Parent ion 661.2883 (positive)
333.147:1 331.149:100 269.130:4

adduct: [2M+H]+
formula: C18H22N2O2S
smiles: CCSC1CCCC(NC(=O)c2cc3ccccc3c(=O)[nH]2)C1
instrument: Bruker timsTOF Pro 2
collision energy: 20 eV
ccs: 270.0
